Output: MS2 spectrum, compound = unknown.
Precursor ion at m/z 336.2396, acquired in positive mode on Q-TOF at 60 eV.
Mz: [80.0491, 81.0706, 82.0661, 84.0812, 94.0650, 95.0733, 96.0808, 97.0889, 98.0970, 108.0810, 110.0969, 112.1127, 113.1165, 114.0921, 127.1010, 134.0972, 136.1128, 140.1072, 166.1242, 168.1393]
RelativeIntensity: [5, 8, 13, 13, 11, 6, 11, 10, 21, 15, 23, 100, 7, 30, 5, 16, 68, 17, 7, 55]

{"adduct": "[M+H]+", "formula": "C17H29N5O2", "smiles": "COC1CCN(C2CCCC2N(C)Cc2nnc3n2CCOC3)C1"}
